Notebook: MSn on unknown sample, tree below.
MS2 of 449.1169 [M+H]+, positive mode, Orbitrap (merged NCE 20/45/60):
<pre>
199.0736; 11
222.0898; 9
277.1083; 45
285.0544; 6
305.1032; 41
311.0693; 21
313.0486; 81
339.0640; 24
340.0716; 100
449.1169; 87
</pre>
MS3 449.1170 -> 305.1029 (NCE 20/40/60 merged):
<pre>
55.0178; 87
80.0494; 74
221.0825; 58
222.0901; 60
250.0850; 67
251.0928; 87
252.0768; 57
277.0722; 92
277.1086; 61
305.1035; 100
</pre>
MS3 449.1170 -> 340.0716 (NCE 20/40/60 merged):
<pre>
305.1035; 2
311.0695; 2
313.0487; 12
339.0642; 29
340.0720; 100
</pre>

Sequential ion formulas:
C24H19ClFN4O2+ -(C7H6ClF)-> C17H13N4O2+
C24H19ClFN4O2+ -(C7H6F)-> C17H13ClN4O2+
Which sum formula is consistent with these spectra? C24H18ClFN4O2. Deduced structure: C=CC(=O)Nc1ccc2ncnc(Nc3ccc(OCc4cccc(F)c4)c(Cl)c3)c2c1. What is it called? Allitinib.
